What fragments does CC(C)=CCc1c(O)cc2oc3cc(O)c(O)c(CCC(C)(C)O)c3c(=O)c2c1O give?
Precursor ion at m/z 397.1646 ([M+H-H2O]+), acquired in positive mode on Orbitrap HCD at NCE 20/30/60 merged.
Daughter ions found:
+++, >30% | 257.0444, 285.0395, 341.1016
++, 5-30% | 397.1645
+, <5% | 229.0499, 286.0471, 294.0526, 308.0679, 323.0905
